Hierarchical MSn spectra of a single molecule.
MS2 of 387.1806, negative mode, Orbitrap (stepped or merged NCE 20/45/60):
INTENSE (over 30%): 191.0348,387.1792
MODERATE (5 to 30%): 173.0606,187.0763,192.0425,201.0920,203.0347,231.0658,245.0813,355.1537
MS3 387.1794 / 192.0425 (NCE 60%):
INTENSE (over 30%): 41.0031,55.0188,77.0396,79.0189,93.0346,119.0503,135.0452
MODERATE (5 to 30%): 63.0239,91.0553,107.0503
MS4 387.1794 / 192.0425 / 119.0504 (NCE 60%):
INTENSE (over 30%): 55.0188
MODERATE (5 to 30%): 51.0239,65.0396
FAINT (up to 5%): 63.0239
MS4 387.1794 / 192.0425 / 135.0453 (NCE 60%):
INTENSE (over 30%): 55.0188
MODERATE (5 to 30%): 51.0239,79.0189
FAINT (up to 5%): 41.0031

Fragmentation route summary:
C22H27O6-, minus C12H19O2 gives C10H8O4-, minus C2HO3 gives C8H7O-
C22H27O6-, minus C12H19O2 gives C10H8O4-, minus C2HO2 gives C8H7O2-
ADDUCT	[M-H]-
FORMULA	C22H28O6
CLASS	Prenol lipids / Terpene lactones
SMILES	COc1c(C)c2c(c(O)c1CC=C(C)CCC=C(C)CCC(=O)O)C(=O)OC2
NAME	Mycophenolic acid IV
